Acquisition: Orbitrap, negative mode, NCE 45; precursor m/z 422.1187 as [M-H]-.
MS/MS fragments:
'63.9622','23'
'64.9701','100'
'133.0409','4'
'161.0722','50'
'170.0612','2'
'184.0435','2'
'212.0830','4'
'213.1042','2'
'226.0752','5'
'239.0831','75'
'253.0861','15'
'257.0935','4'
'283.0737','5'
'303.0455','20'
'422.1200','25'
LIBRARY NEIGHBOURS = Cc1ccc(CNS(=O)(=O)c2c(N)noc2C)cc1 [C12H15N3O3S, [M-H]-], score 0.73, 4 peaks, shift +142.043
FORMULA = C22H21N3O4S
SMILES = CCN1C(=O)c2cc(S(=O)(=O)NCc3cccc(C)c3)ccc2Oc2cccnc21
